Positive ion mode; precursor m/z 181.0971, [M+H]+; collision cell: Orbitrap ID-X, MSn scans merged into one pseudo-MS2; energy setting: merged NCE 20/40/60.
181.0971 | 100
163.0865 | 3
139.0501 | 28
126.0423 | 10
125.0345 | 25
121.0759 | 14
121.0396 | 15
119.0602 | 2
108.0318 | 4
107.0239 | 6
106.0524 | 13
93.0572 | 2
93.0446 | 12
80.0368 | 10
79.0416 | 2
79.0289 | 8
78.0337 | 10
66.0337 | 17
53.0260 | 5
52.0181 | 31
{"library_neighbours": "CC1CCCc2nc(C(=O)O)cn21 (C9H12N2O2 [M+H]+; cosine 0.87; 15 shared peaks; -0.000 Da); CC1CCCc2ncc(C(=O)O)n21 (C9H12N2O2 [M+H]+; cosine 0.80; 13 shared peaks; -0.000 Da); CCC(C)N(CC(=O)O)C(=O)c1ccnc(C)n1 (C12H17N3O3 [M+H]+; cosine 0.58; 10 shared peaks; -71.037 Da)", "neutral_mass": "180.0899", "candidate_formulas": "C9H12N2O2 (-0.3 ppm), C4H13ClN6 (+4.5 ppm)", "formula": "C9H12N2O2", "smiles": "CC1CCc2nc(C(=O)O)cn2C1"}
